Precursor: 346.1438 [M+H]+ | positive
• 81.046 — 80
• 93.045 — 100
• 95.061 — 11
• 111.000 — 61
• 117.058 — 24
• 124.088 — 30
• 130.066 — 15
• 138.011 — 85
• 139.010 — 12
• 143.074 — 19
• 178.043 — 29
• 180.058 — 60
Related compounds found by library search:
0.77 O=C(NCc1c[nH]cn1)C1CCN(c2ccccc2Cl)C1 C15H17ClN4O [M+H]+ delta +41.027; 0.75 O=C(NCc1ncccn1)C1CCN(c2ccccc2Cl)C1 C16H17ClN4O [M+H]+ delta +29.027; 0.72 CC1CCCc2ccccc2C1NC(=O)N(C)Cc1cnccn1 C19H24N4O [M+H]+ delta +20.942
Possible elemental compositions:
C17H20ClN5O (+2.6 ppm), C20H16FN5 (-7.1 ppm), C17H25F2NS2 (-9.1 ppm); 64 CHNOPSFCl formulas within 10 ppm
What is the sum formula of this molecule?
C17H20ClN5O
Precursor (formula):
C17H21ClN5O+
What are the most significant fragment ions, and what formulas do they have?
180.058 C10H11ClN+; 178.043 C10H9ClN+; 138.011 C7H5ClN+; 124.088 C6H10N3+; 117.058 C8H7N+; 111.000 C6H4Cl+; 93.045 C5H5N2+; 81.046 C4H5N2+
Rings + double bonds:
10
Tentative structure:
CN(Cc1cnccn1)C(=O)NC1CCN(c2ccc(Cl)cc2)C1
MS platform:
Bruker timsTOF Pro 2
CE:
60 eV
Collision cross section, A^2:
183.8
